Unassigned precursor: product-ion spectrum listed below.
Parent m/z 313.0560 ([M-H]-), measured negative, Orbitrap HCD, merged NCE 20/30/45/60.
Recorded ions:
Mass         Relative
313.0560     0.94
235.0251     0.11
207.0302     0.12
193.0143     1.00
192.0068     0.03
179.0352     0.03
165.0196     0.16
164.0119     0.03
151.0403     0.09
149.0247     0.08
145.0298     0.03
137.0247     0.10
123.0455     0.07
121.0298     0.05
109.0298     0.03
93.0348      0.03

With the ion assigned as [M-H]-, the free molecule has mass 313.0560 + 1.0073 = 314.0633.
35 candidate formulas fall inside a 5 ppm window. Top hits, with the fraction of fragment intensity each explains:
C13H14O9 -1.6 ppm, 100%
C9H10F4N4O4 -1.7 ppm, 98%
C14H15FO5S +2.7 ppm, 94%
Tie-break: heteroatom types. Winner C13H14O9 (-1.6 ppm, RDBE 7); runner-up C9H10F4N4O4 needs more element kinds.
Fragment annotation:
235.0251 C11H7O6-, loss of C2H6O3
207.0302 C10H7O5-, loss of C3H6O4
193.0143 C9H5O5-, loss of C4H8O4
165.0196 C8H5O4-, loss of C5H8O5
151.0403 C8H7O3-, loss of C5H6O6
149.0247 C8H5O3-, loss of C5H8O6
137.0247 C7H5O3-, loss of C6H8O6
123.0455 C7H7O2-, loss of C6H6O7
121.0298 C7H5O2-, loss of C6H8O7
Substructure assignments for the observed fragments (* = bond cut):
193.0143 *C1OC(=O)c2cc(O)c(O)c(O)c2C1*
NP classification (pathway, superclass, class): Shikimates and Phenylpropanoids > Coumarins
The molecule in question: Norbergenin (C13H14O9), SMILES O=C1OC2C(OC(CO)C(O)C2O)c2c1cc(O)c(O)c2O.
No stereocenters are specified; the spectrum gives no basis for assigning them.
